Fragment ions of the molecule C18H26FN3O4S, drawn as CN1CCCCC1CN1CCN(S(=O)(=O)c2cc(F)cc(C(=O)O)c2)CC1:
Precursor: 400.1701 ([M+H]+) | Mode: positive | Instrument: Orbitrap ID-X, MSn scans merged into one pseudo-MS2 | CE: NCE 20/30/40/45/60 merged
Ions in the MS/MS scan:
- 41.039  5 "C3H5+"
- 42.034  7 "C2H4N+"
- 44.050  6 "C2H6N+"
- 55.054  7 "C4H7+"
- 58.065  34 "C3H8N+"
- 70.065  11 "C4H8N+"
- 112.112  100 "C7H14N+"
- 400.170  5 "C18H27FN3O4S+"
